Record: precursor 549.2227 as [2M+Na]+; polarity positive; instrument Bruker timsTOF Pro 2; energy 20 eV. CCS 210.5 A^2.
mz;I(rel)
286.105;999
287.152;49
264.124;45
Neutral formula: C14H17NO4
Which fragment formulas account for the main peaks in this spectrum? 286.105 C14H17NNaO4+
